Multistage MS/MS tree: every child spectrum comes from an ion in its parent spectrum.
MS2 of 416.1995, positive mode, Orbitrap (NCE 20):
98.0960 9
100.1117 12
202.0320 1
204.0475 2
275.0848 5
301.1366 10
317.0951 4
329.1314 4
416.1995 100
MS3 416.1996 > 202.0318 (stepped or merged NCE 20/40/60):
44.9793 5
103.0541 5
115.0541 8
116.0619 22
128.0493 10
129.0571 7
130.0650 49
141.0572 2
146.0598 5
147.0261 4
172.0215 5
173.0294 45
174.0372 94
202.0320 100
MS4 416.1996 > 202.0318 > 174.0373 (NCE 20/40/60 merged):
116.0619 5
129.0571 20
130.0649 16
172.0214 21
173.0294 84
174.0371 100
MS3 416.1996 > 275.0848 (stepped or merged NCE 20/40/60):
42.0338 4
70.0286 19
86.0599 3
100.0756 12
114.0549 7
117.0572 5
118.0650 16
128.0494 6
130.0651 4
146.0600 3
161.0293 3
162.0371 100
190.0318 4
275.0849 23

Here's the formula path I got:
C22H30N3O3S+ -(C11H22N2O2)-> C11H8NOS+ -(CO)-> C10H8NS+
C22H30N3O3S+ -(C8H15NO)-> C14H15N2O2S+
{"adduct": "[M+H]+", "formula": "C22H29N3O3S", "smiles": "O=C(CSc1cn(CC(=O)N2CCOCC2)c2ccccc12)N1CCCCCC1"}
